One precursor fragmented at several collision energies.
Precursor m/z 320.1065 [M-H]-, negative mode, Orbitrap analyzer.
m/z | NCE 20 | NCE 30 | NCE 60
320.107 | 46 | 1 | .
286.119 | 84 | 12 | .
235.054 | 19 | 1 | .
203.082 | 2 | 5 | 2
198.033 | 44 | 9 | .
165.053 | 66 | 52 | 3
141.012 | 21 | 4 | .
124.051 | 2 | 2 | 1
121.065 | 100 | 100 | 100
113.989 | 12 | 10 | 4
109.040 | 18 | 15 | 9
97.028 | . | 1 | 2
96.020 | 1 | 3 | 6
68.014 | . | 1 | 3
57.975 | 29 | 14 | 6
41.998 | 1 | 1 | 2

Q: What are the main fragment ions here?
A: 235.054 C11H11N2O2S-; 198.033 C7H8N3O2S-; 141.012 C5H5N2OS-; 121.065 C8H9O-; 113.989 C3H2N2OS-; 57.975 CNS-
Q: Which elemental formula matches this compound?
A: C15H19N3O3S
Q: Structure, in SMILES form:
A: S=C(NNC(=O)COc1c(C)cccc1C)NC(=O)C1CC1
